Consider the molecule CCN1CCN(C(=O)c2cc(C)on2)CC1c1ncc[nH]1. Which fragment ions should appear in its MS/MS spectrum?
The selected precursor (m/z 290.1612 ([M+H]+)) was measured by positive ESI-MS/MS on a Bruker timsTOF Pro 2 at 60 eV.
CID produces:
STRONG (> 30 %)	97.077 [C5H9N2+]; 112.100 [C6H12N2+]
MEDIUM (5–30 %)	150.067 [C7H8N3O+]; 83.061 [C4H7N2+]; 164.083 [C8H10N3O+]; 111.092 [C6H11N2+]; 95.061 [C5H7N2+]; 81.045 [C4H5N2+]
Ion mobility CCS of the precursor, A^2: 164.3
